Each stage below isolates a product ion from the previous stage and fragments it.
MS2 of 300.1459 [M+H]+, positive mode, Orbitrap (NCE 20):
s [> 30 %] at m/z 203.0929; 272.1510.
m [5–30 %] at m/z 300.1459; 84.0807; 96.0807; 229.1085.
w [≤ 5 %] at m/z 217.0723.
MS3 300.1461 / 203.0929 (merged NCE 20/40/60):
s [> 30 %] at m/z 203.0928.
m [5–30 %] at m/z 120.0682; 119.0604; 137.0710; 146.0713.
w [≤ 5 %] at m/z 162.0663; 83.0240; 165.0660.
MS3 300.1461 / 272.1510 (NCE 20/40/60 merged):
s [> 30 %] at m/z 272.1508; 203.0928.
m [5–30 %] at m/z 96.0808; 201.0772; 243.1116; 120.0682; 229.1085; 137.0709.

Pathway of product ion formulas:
C15H18N5O2+, minus C5H7NO gives C10H11N4O+
C15H18N5O2+, minus CO gives C14H18N5O+
Which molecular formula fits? C15H17N5O2
In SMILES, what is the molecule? c1(C)noc(-c2ccc(N3CCN(C4CC4)C(=O)C3)nc2)n1
